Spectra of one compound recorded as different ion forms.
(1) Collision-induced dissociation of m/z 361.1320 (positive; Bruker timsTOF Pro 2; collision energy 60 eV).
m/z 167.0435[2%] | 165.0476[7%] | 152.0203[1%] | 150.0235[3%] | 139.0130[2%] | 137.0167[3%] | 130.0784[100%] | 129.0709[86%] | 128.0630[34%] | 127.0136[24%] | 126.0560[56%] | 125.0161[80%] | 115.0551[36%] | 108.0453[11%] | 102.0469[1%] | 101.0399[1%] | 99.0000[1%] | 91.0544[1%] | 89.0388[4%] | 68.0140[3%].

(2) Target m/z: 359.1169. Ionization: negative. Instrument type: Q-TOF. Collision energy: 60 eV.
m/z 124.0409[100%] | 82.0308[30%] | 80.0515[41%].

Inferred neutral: 360.1247 from 361.1320 as [M+H]+; 360.1242 from 359.1169 as [M-H]-
Question: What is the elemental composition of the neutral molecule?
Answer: C19H21ClN2O3
Question: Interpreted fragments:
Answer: from the [M+H]+ precursor, 130.0784 C10H10+; 129.0709 C10H9+; 126.0560 C6H8NO2+; 125.0161 C7H6Cl+; 115.0551 C9H7+
Question: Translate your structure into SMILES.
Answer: Cc1cc(O)cc(=O)n1CCC(=O)NC(c1ccc(Cl)cc1)C1CC1
